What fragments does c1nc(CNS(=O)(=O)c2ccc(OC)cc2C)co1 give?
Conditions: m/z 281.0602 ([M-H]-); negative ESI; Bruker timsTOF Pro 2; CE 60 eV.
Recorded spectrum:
Dominant, 30-100%: 106.0425 [C7H6O-]. Intermediate, 5-30%: 63.9625 [O2S-], 95.0245 [C4H3N2O-], 121.0535, 122.0359, 131.0364, 132.0449, 185.0140 [C7H7NO3S-]. Minor, 0-5%: 64.9730, 67.0294 [C3H3N2-], 77.9667 [NO2S-], 79.9558 [O3S-], 109.0108 [C6H5S-], 121.0298, 121.0658 [C8H9O-], 122.0396, 122.0482, 144.0441, 157.0517, 158.0489.
